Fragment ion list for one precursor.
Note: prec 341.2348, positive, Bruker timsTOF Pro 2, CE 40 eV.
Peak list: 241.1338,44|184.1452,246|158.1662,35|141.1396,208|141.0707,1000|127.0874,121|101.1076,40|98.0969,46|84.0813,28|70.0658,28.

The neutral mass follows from [M+H]+ as 341.2348 - 1.0073 = 340.2275 Da.
There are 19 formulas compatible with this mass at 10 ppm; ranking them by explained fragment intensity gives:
C20H28N4O +3.6 ppm, 100%
C10H26F2N10O +4.7 ppm, 98%
C17H29FN4O2 +0.2 ppm, 42%
Best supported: C20H28N4O, mass error +3.6 ppm, RDBE 9.
Product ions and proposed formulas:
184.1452 C9H18N3O+, loss of C11H11N
141.1396 C8H17N2+, loss of C12H12N2O
141.0707 C11H9+, loss of C9H20N4O
127.0874 C6H11N2O+, loss of C14H18N2
98.0969 C6H12N+, loss of C14H17N3O
Pretty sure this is 3-[1-(4-methylpiperazin-1-yl)propan-2-yl]-1-[(naphthalen-1-yl)methyl]urea, C20H28N4O, SMILES CC(CN1CCN(C)CC1)NC(=O)NCc1cccc2ccccc12.
